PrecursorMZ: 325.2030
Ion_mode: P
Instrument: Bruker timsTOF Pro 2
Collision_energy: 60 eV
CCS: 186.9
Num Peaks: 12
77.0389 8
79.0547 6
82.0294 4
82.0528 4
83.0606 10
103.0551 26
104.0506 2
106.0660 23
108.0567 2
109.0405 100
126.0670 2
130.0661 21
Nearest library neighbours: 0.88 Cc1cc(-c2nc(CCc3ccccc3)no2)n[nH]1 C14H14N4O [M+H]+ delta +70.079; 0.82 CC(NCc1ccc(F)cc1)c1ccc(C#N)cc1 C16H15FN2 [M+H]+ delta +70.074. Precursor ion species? [M+H]+. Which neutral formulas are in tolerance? C19H24N4O (+2.2 ppm), C15H29FO6 (+2.8 ppm), C18H29ClN2O (-3.4 ppm), C13H29ClN4O3 (+9.0 ppm); 24 CHNOPSFCl formulas within 10 ppm. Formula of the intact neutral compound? C19H24N4O. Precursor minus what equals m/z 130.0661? C10H17N3O. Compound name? N-(2-cyano-1-phenylethyl)-5-methyl-1-(pentan-3-yl)-1H-pyrazole-4-carboxamide. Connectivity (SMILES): CCC(CC)n1ncc(C(=O)NC(CC#N)c2ccccc2)c1C.
